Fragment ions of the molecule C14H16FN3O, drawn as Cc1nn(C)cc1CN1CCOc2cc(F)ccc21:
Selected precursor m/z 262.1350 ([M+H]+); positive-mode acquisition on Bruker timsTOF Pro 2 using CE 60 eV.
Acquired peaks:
M/Z	68.050	109.077	138.035	82.065	83.030	95.061	111.025	97.076
Relative intensity	100.0	37.2	28.4	28.1	27.0	19.2	17.0	15.5
ann	-	-	C7H5FNO+	-	C5H4F+	C5H7N2+	C6H4FO+	C5H9N2+
Ion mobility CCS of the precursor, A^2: 161.9
